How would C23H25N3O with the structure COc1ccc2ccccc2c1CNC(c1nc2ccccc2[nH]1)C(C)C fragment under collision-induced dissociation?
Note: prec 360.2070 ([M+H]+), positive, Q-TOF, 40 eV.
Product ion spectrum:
intense [30-100%]:
171.0817 [C12H11O+],141.0706 [C11H9+]
moderate [5-30%]:
143.0863 [C11H11+]
faint [0-5%]:
115.0548 [C9H7+]
